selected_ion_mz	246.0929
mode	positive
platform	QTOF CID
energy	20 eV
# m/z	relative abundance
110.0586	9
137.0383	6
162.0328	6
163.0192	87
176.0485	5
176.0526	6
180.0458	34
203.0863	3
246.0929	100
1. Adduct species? [M+H-CH3OH]+
2. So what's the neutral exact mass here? 277.1114
3. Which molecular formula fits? C15H16FNO3
4. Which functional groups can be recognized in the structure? amide; methoxy; benzene ring; furan; aryl fluoride
5. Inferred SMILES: c1(F)ccc2oc(C(=O)NC(COC)C3CC3)cc2c1
